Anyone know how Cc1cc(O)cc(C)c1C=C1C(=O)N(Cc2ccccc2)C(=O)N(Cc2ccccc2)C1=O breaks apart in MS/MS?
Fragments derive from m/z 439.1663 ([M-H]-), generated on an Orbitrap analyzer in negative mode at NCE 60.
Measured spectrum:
41.998(2) "CNO-"; 130.042(3) "C9H6O-"; 144.058(27) "C10H8O-"; 158.037(10) "C10H6O2-"; 172.053(8) "C11H8O2-"; 173.060(100) "C11H9O2-"; 262.123(4) "C18H16NO-"; 333.087(3) "C19H13N2O4-"
